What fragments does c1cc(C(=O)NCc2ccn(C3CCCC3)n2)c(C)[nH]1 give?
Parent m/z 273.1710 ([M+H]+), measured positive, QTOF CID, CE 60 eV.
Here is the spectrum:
**above 30% of base peak** 108.045
**5-30%** 80.050, 81.045
